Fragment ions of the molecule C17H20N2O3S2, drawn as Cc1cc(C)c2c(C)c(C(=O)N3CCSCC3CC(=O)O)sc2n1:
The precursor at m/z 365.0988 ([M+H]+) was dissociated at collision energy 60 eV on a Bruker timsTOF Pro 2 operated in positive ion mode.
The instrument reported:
- 115.055: 6
- 117.058: 5
- 131.073: 7
- 132.082: 11
- 142.066: 6
- 143.074: 7
- 144.081: 52
- 163.046: 7 = C9H9NS+
- 164.053: 5 = C9H10NS+
- 176.053: 100 = C10H10NS+
- 178.069: 27 = C10H12NS+
- 190.069: 13
- 191.073: 12
- 204.049: 48 = C11H10NOS+
- 205.081: 7 = C11H13N2S+
- 222.059: 5
CCS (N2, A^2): 182.9
